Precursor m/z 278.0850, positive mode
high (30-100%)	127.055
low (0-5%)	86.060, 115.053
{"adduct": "[M+H]+", "neutral_mass": "277.0773", "formula": "C14H15NO3S", "precursor_ion": "C14H16NO3S+", "fragments": "127.055 C10H7+", "rdbe": "8", "smiles": "O=S(=O)(c1cccc2ccccc12)N1CCOCC1", "instrument": "Bruker timsTOF Pro 2", "collision_energy": "40 eV", "ccs": "153.4"}
